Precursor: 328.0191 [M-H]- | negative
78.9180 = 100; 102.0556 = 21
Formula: C13H16BrNO4
Precursor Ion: C13H15BrNO4-
Smiles: COCCC(=O)NC(CC(=O)O)c1cccc(Br)c1
Name: 3-(3-bromophenyl)-3-(3-methoxypropanamido)propanoic acid
Instrument: Bruker timsTOF Pro 2
Collision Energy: 60 eV
Ccs: 240.3
